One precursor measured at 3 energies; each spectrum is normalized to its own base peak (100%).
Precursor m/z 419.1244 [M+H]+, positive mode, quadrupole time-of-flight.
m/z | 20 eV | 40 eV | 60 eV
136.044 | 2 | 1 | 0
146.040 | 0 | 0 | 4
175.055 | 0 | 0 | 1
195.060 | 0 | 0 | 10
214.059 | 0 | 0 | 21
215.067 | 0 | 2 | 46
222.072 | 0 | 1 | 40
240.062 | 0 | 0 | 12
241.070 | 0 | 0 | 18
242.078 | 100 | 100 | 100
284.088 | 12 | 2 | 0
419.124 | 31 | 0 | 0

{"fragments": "284.088 C17H12F2NO+, 242.078 C15H10F2N+, 240.062 C15H8F2N+, 222.072 C15H9FN+, 195.060 C14H8F+", "formula": "C21H20F2N2O3S", "smiles": "C1CS(=O)(=O)CC1NC(=O)CCc1c(-c2ccc(F)cc2)[nH]c2ccc(F)cc12", "name": "N-(1,1-dioxo-1lambda6-thiolan-3-yl)-3-[5-fluoro-2-(4-fluorophenyl)-1H-indol-3-yl]propanamide"}
